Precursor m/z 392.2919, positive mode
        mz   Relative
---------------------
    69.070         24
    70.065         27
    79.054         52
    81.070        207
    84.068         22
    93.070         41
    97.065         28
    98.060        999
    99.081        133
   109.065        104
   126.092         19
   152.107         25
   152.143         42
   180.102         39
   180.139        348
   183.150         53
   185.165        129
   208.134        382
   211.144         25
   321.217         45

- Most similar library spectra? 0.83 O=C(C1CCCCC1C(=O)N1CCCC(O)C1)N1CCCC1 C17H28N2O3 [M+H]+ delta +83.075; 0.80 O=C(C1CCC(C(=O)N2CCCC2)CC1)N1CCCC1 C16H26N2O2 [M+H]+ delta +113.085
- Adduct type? [M+H]+
- Assigned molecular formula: C22H37N3O3
- Write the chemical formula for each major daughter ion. 208.134 C12H18NO2+, 180.139 C11H18NO+, 99.081 C6H11O+, 98.060 C5H8NO+, 81.070 C6H9+
- Which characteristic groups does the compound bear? amide, tertiary amine, piperazine, pyrrolidine
- Identity: 1-[(oxan-4-yl)methyl]-4-[2-(pyrrolidine-1-carbonyl)cyclohexanecarbonyl]piperazine
- Identify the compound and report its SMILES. N1(CC2CCOCC2)CCN(C(=O)C2CCCCC2C(=O)N2CCCC2)CC1
- Which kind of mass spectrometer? Bruker timsTOF Pro 2
- Energy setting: 60 eV
- CCS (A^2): 196.6
